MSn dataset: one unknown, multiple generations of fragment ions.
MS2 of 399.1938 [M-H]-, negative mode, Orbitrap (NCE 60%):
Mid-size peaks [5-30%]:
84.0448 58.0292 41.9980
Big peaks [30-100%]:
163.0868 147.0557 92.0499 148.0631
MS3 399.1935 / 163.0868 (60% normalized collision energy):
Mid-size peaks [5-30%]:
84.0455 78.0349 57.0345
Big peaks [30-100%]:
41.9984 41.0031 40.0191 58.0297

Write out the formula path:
C23H23N6O-, minus C14H12N4 gives C9H11N2O-
FORMULA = C23H24N6O
SMILES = Cc1ccc(-c2nc3cnccn3c2NCCC(=O)NC(C)c2ccccn2)cc1
